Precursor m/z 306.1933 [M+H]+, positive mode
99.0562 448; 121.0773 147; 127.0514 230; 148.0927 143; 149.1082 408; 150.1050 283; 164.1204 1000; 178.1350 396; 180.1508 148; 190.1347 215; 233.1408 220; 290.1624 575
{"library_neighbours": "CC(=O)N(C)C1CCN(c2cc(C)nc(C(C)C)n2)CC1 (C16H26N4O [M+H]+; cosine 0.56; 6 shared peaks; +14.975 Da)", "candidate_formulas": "C15H23N5O2 (+2.8 ppm), C14H28ClN3O2 (-3.2 ppm), C10H24ClN9 (+5.6 ppm), C12H27N5O2S (-8.3 ppm), C10H21F2N9 (-9.1 ppm); 11 CHNOPSFCl formulas within 10 ppm", "formula": "C15H23N5O2", "fragments": "290.1624 C14H20N5O2+; 164.1204 C9H14N3+; 99.0562 C4H7N2O+", "name": "3-(2-{[2,6-bis(propan-2-yl)pyrimidin-4-yl]amino}ethyl)imidazolidine-2,4-dione", "smiles": "c1c(NCCN2C(=O)CNC2=O)nc(C(C)C)nc1C(C)C", "instrument": "Bruker timsTOF Pro 2", "collision_energy": "60 eV", "ccs": "180.5"}
